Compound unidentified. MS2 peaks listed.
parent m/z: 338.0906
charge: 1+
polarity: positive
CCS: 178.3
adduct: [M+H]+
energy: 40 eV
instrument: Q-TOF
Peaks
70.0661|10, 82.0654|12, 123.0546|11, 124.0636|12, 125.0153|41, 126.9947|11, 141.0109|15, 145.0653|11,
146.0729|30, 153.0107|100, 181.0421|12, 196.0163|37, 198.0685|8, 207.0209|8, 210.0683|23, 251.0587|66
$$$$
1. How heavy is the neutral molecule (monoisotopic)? 337.0829
2. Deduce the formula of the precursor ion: C15H17ClN3O4+
3. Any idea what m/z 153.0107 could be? C8H6ClO+
4. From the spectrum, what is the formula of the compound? C15H16ClN3O4
5. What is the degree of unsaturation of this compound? 9
6. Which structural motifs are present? amide; benzene ring; pyrrolidine; aryl chloride
7. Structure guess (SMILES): Cc1nn(CC(=O)N2CCC(Oc3cccc(Cl)c3)C2)c(=O)o1
8. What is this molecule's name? 3-{2-[(3R)-3-(3-chlorophenoxy)pyrrolidin-1-yl]-2-oxoethyl}-5-methyl-2,3-dihydro-1,3,4-oxadiazol-2-one
